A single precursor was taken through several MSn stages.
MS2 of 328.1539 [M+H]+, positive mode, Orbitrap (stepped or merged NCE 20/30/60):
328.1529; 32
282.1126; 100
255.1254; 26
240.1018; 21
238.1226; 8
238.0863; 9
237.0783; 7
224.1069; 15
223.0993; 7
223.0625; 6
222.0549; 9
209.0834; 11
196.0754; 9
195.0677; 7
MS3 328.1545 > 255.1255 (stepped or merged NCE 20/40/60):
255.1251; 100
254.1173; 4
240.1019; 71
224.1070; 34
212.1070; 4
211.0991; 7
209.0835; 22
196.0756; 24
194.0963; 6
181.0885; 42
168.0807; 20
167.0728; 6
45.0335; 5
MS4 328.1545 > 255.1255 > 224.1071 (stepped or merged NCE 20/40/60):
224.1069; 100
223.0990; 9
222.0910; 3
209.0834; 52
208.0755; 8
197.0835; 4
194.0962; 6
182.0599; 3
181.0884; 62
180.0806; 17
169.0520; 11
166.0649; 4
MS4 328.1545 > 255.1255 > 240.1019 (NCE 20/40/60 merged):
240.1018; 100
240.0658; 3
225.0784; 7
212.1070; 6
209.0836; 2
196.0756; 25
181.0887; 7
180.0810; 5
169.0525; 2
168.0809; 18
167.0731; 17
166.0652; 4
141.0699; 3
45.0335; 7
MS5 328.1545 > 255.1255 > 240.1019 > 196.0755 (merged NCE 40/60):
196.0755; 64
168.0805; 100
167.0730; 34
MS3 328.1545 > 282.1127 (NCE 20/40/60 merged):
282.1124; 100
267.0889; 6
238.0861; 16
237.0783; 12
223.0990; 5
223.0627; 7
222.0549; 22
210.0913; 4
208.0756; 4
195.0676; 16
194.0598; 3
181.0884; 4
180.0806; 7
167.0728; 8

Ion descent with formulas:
C19H22NO4+ -(C3H5O2)-> C16H17NO2+ -(CH3O)-> C15H14NO+
C19H22NO4+ -(C3H5O2)-> C16H17NO2+ -(CH3)-> C15H14NO2+ -(C2H4O)-> C13H10NO+
C19H22NO4+ -(C2H6O)-> C17H16NO3+
1. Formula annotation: C19H21NO4
2. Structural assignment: CCOC(=O)c1c(C)n(CCO)c2c1cc(OC)c1ccccc12
